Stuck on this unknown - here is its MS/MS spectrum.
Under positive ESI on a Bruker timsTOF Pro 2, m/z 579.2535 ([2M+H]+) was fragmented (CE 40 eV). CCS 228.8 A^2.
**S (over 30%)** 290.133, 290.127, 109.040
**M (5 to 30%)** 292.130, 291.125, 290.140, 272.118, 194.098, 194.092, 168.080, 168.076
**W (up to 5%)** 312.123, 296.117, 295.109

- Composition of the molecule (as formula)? C15H16FN3O2
- Which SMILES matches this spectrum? c1nn(C)cc1C(=O)N1CC(O)CC1c1ccc(F)cc1
- Record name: 5-(4-fluorophenyl)-1-(1-methyl-1H-pyrazole-4-carbonyl)pyrrolidin-3-ol
